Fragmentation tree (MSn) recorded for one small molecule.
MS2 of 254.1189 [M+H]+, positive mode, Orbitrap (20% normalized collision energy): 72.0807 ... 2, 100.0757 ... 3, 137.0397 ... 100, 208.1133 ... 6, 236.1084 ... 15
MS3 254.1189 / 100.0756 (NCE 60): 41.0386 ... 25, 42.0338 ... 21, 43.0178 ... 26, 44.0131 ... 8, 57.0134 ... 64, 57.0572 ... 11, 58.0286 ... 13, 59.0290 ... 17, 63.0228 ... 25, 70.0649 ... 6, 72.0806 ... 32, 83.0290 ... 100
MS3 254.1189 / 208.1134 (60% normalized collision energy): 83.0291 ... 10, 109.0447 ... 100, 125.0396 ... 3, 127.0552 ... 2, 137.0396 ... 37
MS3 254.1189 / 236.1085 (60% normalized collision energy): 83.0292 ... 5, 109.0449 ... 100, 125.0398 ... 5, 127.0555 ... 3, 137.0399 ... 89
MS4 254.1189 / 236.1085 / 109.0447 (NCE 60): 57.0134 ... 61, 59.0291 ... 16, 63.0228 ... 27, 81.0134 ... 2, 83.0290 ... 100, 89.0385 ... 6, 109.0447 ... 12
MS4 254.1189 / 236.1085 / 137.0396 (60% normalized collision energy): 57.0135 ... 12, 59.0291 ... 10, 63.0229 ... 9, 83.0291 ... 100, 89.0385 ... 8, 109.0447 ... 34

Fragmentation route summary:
C13H17FNO3+, minus C8H7FO2 gives C5H10NO+
C13H17FNO3+, minus CH2O2 gives C12H15FNO+
C13H17FNO3+, minus H2O gives C13H15FNO2+, minus C6H9NO2 gives C7H6F+
C13H17FNO3+, minus H2O gives C13H15FNO2+, minus C5H9NO gives C8H6FO+
Formula	C13H16FNO3
Smiles	Cc1cc(F)ccc1C(=O)NCC(C)(C)C(=O)O
